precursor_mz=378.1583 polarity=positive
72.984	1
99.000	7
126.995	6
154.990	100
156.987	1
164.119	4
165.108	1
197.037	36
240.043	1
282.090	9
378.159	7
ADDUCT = [M+H]+
NEUTRAL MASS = 377.1506
CANDIDATE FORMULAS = C19H24ClN3O3 (+1.1 ppm), C15H28ClF3NO2P (+3.2 ppm), C11H21FN9O3P (+5.6 ppm), C11H25F2N5O5S (-9.1 ppm), C23H24NO2P (-9.1 ppm); 95 CHNOPSFCl formulas within 10 ppm
FORMULA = C19H24ClN3O3
SMILES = Cc1nn(C)cc1C1OCCC1NC(=O)c1ccc(OC(C)C)cc1Cl
NAME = rac-2-chloro-N-[(2R,3S)-2-(1,3-dimethyl-1H-pyrazol-4-yl)oxolan-3-yl]-4-(propan-2-yloxy)benzamide
INSTRUMENT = Bruker timsTOF Pro 2
COLLISION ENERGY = stepped 20/40/60 eV
CCS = 199.7
